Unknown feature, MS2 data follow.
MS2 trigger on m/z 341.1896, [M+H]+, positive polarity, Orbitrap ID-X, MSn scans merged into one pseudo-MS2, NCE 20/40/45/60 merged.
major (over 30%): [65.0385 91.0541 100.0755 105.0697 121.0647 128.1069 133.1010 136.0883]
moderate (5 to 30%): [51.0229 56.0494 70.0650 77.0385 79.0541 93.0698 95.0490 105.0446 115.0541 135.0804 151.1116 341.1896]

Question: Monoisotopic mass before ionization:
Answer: 340.1821
Question: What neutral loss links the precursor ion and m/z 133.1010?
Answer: C7H16N2O3S
Question: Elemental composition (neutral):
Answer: C17H28N2O3S
Question: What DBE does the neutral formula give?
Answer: 5
Question: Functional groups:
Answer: tertiary amine, sulfonamide, benzene ring, morpholine
Question: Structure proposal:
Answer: Cc1cc(C)c(C)c(S(=O)(=O)NCCCN2CCOCC2)c1C
